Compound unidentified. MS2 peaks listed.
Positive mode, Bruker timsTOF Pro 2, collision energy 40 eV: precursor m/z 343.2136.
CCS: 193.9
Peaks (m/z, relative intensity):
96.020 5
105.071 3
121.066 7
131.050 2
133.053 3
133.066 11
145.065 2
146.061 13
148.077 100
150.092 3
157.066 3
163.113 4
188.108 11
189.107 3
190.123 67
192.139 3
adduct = [M+H]+
formula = C19H26N4O2
smiles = CCCOc1ccc2c(c1)CCN(C(=O)c1cn(C(C)(C)C)nn1)C2
